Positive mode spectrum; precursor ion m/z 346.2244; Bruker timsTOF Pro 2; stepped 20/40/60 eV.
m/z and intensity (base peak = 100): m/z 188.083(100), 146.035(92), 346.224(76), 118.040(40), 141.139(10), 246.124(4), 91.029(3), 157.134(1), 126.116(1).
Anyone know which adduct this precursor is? [M+H]+. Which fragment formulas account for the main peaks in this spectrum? 188.083 C10H10N3O+, 146.035 C7H4N3O+, 141.139 C8H17N2+, 118.040 C6H4N3+. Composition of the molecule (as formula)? C18H27N5O2. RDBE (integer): 8. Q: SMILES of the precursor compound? CC(O)CN1CCN(C(=O)c2cnc3c(cnn3C(C)C)c2)C(C)C1. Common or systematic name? 1-{3-methyl-4-[1-(propan-2-yl)-1H-pyrazolo[3,4-b]pyridine-5-carbonyl]piperazin-1-yl}propan-2-ol.
